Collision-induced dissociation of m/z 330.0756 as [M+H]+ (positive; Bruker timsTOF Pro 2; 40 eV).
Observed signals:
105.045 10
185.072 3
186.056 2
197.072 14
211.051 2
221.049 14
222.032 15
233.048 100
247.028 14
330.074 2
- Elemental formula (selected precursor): C15H13ClN5O2+
- Key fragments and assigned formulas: 247.028 C12H8ClN2O2+; 233.048 C12H10ClN2O+; 221.049 C11H10ClN2O+; 197.072 C12H9N2O+; 105.045 C6H5N2+
- Write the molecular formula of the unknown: C15H12ClN5O2
- Propose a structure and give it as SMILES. O=C(Cn1cncn1)Nc1ccnc(Oc2ccccc2Cl)c1
